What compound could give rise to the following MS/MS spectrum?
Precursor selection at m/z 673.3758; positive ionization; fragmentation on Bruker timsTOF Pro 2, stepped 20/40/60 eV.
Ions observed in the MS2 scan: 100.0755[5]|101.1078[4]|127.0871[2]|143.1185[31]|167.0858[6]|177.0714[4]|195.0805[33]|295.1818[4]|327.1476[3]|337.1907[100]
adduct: [2M+H]+
neutral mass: 336.1838
precursor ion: C42H49N4O4+
fragments: 337.1907 C21H25N2O2+; 295.1818 C19H23N2O+; 195.0805 C14H11O+; 177.0714 C14H9+; 167.0858 C13H11+; 143.1185 C7H15N2O+; 101.1078 C5H13N2+; 100.0755 C5H10NO+
formula: C21H24N2O2
rdbe: 11
groups: amide, benzene ring
smiles: CC(=O)N1CCCN(C(=O)C2CC2c2ccc3ccccc3c2)CC1
